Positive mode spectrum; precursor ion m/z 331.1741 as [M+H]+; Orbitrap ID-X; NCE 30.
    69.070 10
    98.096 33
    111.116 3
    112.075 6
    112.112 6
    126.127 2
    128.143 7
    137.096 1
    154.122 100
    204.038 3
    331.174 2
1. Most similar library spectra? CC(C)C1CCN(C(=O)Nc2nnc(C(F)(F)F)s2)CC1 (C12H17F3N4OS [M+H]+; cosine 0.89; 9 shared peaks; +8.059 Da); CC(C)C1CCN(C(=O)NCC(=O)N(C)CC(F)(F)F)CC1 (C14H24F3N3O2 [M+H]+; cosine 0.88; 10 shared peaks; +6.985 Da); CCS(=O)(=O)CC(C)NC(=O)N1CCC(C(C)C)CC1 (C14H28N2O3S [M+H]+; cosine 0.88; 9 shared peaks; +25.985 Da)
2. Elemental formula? C15H21F3N4O
3. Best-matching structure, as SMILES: CC1CCN(C(=O)NCc2nccc(C(F)(F)F)n2)CC1(C)C
